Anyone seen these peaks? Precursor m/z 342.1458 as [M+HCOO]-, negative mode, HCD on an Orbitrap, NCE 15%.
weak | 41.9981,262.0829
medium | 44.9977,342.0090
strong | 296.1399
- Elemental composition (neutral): C17H19N3O2
- Report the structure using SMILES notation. CC(C)C(=O)Nc1cc(C(=O)NCc2ccccc2)ccn1
